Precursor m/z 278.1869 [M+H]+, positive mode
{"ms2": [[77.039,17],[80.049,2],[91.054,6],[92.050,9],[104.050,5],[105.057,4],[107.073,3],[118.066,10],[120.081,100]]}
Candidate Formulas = C8H23N9S (-0.3 ppm), C15H23N3O2 (+2.2 ppm), C13H28NO3P (-3.8 ppm), C10H24ClN7 (+5.2 ppm), C8H20FN9O (+7.7 ppm); 7 CHNOPSFCl formulas within 10 ppm
Formula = C15H23N3O2
Groups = urea; pyridine; morpholine
Smiles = CCC1COCCN1C(=O)NCCc1ccncc1C
Instrument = Bruker timsTOF Pro 2
Collision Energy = 60 eV
Ccs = 167.9
